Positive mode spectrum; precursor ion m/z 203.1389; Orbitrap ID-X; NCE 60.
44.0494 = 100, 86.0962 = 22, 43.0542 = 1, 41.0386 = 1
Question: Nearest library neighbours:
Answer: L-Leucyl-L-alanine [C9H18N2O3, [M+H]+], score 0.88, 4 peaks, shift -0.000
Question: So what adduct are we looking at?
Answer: [M+H]+
Question: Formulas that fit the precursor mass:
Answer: C9H18N2O3 (-0.6 ppm)
Question: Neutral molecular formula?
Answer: C9H18N2O3
Question: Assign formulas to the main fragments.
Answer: 86.0962 C5H12N+; 44.0494 C2H6N+
Question: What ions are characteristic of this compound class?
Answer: 86.0962 = leucine/isoleucine immonium
Question: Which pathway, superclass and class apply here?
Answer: Amino acids and Peptides / Small peptides / Dipeptides
Question: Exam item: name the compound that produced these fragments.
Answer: l-alanyl-l-leucine
Question: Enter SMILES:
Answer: N(C(=O)C(C)N)C(CC(C)C)C(=O)O
Question: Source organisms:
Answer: Streptomyces chrestomyceticus, Panax ginseng
